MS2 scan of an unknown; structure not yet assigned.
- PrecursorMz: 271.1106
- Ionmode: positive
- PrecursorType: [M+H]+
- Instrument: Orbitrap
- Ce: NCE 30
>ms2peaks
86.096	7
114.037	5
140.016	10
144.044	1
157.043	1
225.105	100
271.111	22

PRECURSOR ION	C12H19N2O3S+
FRAGMENTS	225.105 C11H17N2OS+, 140.016 C6H6NOS+, 114.037 C5H8NS+, 86.096 C5H12N+
DIAGNOSTIC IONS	86.096 = leucine/isoleucine immonium
FORMULA	C12H18N2O3S
RDBE	5
GROUPS	carboxylic acid; amide; thiazole
SMILES	CCC(C)C(NC(=O)c1sc(C)nc1C)C(=O)O
